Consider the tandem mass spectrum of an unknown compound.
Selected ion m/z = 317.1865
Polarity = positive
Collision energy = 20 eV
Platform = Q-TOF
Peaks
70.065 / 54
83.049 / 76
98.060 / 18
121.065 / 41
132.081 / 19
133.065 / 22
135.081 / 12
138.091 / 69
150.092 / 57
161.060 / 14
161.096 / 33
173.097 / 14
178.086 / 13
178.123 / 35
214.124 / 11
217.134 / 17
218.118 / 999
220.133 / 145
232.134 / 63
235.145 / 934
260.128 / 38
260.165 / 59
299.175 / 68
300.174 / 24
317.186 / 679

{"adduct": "[M+H]+", "formula": "C18H24N2O3", "smiles": "C1CC1NC(=O)COc1ccc(CCNC(=O)C2CCC2)cc1"}
